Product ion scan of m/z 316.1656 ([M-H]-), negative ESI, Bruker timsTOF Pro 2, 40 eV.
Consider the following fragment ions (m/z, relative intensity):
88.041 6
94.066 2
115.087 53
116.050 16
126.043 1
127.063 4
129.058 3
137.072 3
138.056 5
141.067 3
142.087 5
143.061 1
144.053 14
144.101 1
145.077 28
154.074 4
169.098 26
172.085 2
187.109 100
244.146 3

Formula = C17H23N3O3
Smiles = COCC(=O)NC(C(=O)NCc1cc2ccccc2[nH]1)C(C)C
